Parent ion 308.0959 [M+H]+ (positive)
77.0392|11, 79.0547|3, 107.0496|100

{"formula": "C13H11F2N5O2", "fragments": "107.0496 C7H7O+", "rdbe": "10", "smiles": "Cn1ncc2c(=O)n(Cc3ccc(OC(F)F)cc3)nnc21", "instrument": "Bruker timsTOF Pro 2", "collision_energy": "60 eV", "ccs": "164.6"}
